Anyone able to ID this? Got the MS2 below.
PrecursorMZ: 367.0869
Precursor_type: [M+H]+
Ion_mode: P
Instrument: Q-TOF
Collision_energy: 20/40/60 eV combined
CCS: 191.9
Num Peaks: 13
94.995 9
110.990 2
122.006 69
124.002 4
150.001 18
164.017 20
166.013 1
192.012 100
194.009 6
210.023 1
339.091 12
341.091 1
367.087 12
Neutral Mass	366.0787
Fragments	192.012 C9H6NO2S+; 164.017 C8H6NOS+; 122.006 C6H4NS+
Formula	C18H14N4O3S
Groups	amide; benzene ring; thiophene
Smiles	Cc1ccc(-c2nnco2)cc1NC(=O)c1nc(-c2cccs2)oc1C
